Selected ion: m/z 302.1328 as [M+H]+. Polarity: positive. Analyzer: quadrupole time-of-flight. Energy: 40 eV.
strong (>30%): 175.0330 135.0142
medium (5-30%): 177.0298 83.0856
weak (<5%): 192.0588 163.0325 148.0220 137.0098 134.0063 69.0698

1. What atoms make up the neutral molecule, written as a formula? C16H19N3OS
2. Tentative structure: C=C(C)CC(C)C(=O)NCc1nc(-c2ccccn2)cs1
3. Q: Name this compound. 2,4-dimethyl-N-{[4-(pyridin-2-yl)-1,3-thiazol-2-yl]methyl}pent-4-enamide
